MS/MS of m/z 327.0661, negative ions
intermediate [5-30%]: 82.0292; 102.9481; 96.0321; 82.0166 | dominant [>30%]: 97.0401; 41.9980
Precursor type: [M+Cl]-
Formula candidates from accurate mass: C13H21FO2S2 (0.0 ppm), C13H13FN4O3 (-1.6 ppm), C6H19ClFN6O2P (-4.3 ppm); 23 CHNOPSFCl formulas within 5 ppm
Which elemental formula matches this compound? C13H13FN4O3
Loss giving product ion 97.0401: C9H8ClFN2O2
Rings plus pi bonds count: 9
Predicted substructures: amide, aniline nitrogen, benzene ring, aryl fluoride
Canonical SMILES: Cc1cc(NC(=O)CNc2ccc(F)c(C(N)=O)c2)no1
Instrument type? Orbitrap ID-X
Which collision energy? 60% (normalized)
